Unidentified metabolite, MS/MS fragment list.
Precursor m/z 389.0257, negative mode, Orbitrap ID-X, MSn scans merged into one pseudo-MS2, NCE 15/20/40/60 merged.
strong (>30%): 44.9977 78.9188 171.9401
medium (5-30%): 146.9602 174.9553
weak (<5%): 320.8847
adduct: [M+HCOO]-
neutral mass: 344.0273
precursor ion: C16H14BrN4O3-
formula: C15H13BrN4O
rdbe: 11
smiles: N#Cc1cc(N2CCC(Oc3ccncc3Br)C2)ccn1
